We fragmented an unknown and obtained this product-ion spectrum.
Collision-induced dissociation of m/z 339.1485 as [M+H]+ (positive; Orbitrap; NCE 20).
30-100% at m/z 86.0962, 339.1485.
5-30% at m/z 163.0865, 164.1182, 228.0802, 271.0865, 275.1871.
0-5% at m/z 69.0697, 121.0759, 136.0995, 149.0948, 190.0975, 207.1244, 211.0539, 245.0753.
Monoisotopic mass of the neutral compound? 338.1413. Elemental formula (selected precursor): C15H23N4O3S+. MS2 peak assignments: 275.1871 C15H23N4O+; 228.0802 C9H14N3O2S+; 164.1182 C9H14N3+; 163.0865 C9H11N2O+; 86.0962 C5H12N+. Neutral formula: C15H22N4O3S. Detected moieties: aniline nitrogen, sulfonamide, urea, benzene ring. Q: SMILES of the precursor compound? Cc1cc2c(cc1NC(=O)NC1CCCC1)N(C)S(=O)(=O)N2C.
